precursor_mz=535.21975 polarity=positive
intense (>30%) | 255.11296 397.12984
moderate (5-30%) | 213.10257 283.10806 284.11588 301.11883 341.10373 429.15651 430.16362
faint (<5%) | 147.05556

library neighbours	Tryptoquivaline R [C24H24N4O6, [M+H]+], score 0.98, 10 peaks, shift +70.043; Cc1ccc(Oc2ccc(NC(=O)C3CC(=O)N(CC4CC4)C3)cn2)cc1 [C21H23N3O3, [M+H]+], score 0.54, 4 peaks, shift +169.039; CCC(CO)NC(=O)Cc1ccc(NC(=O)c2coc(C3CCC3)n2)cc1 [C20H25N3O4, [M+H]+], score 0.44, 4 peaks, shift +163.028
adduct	[M+H]+
formula	C28H30N4O7
fragments	397.12984 C23H17N4O3+; 283.10806 C16H15N2O3+; 255.11296 C15H15N2O2+
class	Amino acids, peptides, and analogues
groups	ester, lactam, methoxy, benzene ring, pyrimidine
smiles	COC(=O)C(CC1(OC(=O)C(C)C)c2ccccc2N2C(=O)C(C)(C)N(O)C21)n1cnc2ccccc2c1=O
instrument	Orbitrap ID-X
collision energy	NCE 20
